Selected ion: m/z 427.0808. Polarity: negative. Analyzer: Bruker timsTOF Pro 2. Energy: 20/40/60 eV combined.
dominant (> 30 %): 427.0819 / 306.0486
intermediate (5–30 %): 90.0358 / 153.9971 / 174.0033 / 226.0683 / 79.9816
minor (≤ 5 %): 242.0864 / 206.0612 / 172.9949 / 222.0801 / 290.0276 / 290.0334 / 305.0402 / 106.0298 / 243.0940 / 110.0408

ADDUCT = [M-H]-
CANDIDATE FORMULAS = C18H21FN2O5S2 (+1.1 ppm), C11H10F6N10O2 (-2.7 ppm), C27H15F3S (+8.0 ppm), C15H23ClFN2O7P (-8.1 ppm); 307 CHNOPSFCl formulas within 10 ppm
FORMULA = C18H21FN2O5S2
SMILES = c1c(CS(=O)(=O)C(C)(C)C)cccc1NC(=O)c1ccc(S(N)(=O)=O)c(F)c1
NAME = 3-fluoro-N-{3-[(2-methylpropane-2-sulfonyl)methyl]phenyl}-4-sulfamoylbenzamide
